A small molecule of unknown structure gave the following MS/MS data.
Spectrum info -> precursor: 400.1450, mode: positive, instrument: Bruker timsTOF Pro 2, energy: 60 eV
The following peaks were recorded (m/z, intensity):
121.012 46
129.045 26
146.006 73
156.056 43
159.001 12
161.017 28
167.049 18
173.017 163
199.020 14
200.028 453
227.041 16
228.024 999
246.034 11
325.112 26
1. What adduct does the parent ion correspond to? [M+H]+
2. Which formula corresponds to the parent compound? C19H21N5O3S
3. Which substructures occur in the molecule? amide; carbamate; piperidine; thiophene; pyrazole; pyrimidine
4. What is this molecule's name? {1-[7-(thiophen-2-yl)pyrazolo[1,5-a]pyrimidine-3-carbonyl]piperidin-2-yl}methyl N-methylcarbamate
5. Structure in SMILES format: O=C(NC)OCC1CCCCN1C(=O)c1cnn2c(-c3cccs3)ccnc12
